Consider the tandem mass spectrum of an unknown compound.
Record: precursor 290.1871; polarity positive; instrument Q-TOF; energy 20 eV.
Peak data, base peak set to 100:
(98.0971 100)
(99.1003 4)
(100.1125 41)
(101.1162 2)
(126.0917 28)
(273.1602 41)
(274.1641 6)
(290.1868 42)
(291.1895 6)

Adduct [M+H]+ -> M = 290.1871 - 1.0073 = 289.1798 Da
Within 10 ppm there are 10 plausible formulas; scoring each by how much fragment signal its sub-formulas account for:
C9H23N9S +0.4 ppm, 80%
C16H23N3O2 +2.8 ppm, 92%
C11H24ClN7 +5.7 ppm, 80%
Most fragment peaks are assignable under C16H23N3O2, so it is kept (+2.8 ppm, RDBE 7).
How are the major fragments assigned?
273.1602 C16H21N2O2+, loss of ammonia (H3N)
126.0917 C7H12NO+, loss of C9H12N2O
100.1125 C6H14N+, loss of C10H10N2O2
98.0971 C6H12N+, loss of C10H12N2O2
The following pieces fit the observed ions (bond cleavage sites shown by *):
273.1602 *C(=O)c1cccc(CCNC(=O)N2CCC(C)CC2)c1
126.0917 *C(=O)N1CCC(C)CC1
100.1125 *N1CCC(C)CC1
98.0971 *N1CCC(C)CC1
Conclusion: N-[2-(3-carbamoylphenyl)ethyl]-4-methylpiperidine-1-carboxamide, C16H23N3O2, CC1CCN(C(=O)NCCc2cccc(C(N)=O)c2)CC1.
